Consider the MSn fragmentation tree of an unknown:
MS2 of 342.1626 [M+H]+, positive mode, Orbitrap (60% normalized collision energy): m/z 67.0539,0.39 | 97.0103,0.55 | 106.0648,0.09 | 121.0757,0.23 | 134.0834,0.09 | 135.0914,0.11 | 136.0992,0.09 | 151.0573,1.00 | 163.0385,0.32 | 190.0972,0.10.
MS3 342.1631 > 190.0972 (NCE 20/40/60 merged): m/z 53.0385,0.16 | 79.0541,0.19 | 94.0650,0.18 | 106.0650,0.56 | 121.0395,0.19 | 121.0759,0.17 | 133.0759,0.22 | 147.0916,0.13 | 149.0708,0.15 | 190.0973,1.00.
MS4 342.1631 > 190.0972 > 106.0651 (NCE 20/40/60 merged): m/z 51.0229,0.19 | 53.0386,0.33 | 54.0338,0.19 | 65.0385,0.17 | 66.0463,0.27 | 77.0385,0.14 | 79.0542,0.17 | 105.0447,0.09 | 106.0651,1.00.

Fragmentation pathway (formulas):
C19H24N3OS+ -(C9H12S)-> C10H12N3O+ -(C3H4N2O)-> C7H8N+
Question: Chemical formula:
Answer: C19H23N3OS
Question: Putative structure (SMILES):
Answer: c1ccc(C2(C(=O)N3CCn4nc5c(c4C3)CCC5)CCCC2)s1
